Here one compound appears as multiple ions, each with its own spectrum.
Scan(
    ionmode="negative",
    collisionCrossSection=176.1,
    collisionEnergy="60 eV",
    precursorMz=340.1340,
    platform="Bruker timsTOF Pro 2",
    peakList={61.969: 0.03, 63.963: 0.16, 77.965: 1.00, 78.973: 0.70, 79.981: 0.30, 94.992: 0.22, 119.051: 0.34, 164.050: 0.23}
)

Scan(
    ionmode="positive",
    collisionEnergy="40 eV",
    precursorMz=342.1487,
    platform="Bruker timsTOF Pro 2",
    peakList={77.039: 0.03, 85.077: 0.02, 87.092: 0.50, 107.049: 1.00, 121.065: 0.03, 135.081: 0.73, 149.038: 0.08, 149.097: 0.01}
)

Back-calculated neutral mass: 341.1413 from 340.1340 as [M-H]-; 341.1414 from 342.1487 as [M+H]+.
- Which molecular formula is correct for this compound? C15H23N3O4S
- Identify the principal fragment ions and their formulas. from the [M+H]+ precursor, 149.038 C4H9N2O2S+; 135.081 C9H11O+; 107.049 C7H7O+; 87.092 C4H11N2+; 77.039 C6H5+
- Resolved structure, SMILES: CCOc1ccc(CCC(=O)N2CCN(S(N)(=O)=O)CC2)cc1
